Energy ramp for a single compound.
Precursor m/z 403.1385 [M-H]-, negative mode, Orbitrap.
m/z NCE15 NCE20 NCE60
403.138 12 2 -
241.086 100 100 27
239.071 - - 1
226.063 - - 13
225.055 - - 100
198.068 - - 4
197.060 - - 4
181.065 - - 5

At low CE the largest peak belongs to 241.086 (C15H13O3-); by high CE, 225.055 (C14H9O3-) is largest.
Q: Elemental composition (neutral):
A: C21H24O8
Q: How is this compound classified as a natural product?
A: Shikimates and Phenylpropanoids / Stilbenoids / Monomeric stilbenes
Q: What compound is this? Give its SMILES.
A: COc1cc(O)cc(C=Cc2ccc(OC3OC(CO)C(O)C(O)C3O)cc2)c1
Q: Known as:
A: Pinostilbenoside
Q: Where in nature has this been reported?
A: Pinus sibirica, Pinus sylvestris
